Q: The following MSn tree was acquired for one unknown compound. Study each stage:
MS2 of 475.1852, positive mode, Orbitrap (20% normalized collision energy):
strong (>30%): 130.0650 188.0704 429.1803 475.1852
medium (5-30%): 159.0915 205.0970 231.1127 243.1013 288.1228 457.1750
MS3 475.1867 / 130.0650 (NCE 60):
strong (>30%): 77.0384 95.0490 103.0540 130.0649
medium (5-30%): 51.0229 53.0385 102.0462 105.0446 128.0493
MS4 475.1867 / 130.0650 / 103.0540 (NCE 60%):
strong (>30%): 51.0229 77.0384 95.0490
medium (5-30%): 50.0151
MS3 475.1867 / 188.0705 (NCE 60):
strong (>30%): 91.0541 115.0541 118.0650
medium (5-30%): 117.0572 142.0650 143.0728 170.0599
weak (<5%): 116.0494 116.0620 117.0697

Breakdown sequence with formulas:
C27H27N2O6+, minus C18H19NO6 gives C9H8N+, minus CHN gives C8H7+
C27H27N2O6+, minus C16H17NO4 gives C11H10NO2+
ADDUCT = [M+H]+
FORMULA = C27H26N2O6
SMILES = c1cc(OC(C)C(=O)NC(Cc2c[nH]c3ccccc23)C(=O)O)cc2oc(=O)c3c(c12)CCCC3
